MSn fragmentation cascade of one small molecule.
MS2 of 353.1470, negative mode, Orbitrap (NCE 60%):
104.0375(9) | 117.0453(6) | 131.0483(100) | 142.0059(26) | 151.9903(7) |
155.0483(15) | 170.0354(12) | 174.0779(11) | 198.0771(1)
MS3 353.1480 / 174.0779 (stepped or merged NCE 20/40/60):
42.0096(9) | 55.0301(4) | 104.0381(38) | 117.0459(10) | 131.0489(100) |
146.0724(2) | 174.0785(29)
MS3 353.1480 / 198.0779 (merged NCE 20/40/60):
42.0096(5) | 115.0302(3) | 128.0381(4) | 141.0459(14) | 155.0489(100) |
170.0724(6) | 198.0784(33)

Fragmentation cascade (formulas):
C16H17N8O2-, minus C8H9N3O2 gives C8H8N5-
- Which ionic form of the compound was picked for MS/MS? [M-H]-
- What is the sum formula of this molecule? C16H18N8O2
- Which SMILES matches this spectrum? c1c(NC(=O)c2cn(CC3(C)COC3)nn2)cccc1-c1nnnn1C
